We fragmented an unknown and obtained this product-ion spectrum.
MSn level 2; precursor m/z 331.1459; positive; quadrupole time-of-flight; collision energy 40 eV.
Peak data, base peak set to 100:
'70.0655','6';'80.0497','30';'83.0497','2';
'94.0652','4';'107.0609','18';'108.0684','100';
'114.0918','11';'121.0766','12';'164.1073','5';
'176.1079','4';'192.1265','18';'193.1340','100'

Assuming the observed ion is [M+H]+, M is 331.1459 - 1.0073 = 330.1386 Da.
Mass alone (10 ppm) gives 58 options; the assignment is C18H19FN2O3, error +2.0 ppm, RDBE 10.
Fragment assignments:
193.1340 C11H17N2O+, loss of C7H3FO2
121.0766 C7H9N2+, loss of C11H11FO3
114.0918 C6H12NO+, loss of C12H8FNO2
108.0684 C6H8N2+, loss of C12H12FO3
107.0609 C6H7N2+, loss of C12H13FO3
94.0652 C6H8N+, loss of C12H12FNO3
80.0497 C5H6N+, loss of C13H14FNO3
70.0655 C4H8N+, loss of C14H12FNO3
Fragment-to-structure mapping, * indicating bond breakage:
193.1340 *N(Cc1ccncc1)CC1CCCO1
121.0766 *CN(*)Cc1ccncc1
114.0918 *CN(*)CC1CCCO1
108.0684 *N(*)Cc1ccncc1
Formula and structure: C18H19FN2O3; O=C(c1c(O)cccc1F)N(Cc1ccncc1)CC1CCCO1
